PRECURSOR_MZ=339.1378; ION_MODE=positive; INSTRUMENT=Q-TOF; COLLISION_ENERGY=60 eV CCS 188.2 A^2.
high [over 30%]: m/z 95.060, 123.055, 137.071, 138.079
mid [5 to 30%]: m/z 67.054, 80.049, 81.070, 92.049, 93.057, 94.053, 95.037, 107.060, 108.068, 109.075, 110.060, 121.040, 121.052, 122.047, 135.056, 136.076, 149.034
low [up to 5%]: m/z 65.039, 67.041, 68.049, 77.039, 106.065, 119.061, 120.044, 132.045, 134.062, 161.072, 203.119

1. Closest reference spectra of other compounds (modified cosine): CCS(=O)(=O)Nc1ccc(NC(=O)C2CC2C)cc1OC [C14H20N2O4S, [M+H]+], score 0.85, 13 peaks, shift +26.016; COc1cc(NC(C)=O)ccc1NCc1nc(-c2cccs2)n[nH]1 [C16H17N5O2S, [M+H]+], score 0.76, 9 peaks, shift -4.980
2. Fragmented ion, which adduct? [M+H]+
3. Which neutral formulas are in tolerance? C16H22N2O4S (+1.5 ppm), C13H20F6O3 (-3.4 ppm), C14H19FN6OS (-5.9 ppm); 67 CHNOPSFCl formulas within 10 ppm
4. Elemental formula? C16H22N2O4S
5. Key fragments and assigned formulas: 138.079 C7H10N2O+, 137.071 C7H9N2O+, 107.060 C6H7N2+, 95.037 C5H5NO+, 92.049 C6H6N+
6. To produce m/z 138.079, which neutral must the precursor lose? C9H13O3S
7. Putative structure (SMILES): CCS(=O)(=O)Nc1ccc(NC(=O)CC2C=CCC2)cc1OC
